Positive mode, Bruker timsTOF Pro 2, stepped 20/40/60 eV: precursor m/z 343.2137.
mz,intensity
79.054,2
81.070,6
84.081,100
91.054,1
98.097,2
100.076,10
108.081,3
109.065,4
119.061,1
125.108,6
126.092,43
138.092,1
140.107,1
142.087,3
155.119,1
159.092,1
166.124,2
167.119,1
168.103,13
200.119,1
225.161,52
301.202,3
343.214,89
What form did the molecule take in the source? [M+H]+
Anyone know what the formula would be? C19H26N4O2
Peaks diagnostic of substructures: 84.081 = tetrahydropyridinium (piperidine type)
Molecular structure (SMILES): CC(=O)N1CCCCC1CC(=O)NCCCn1cnc2ccccc21
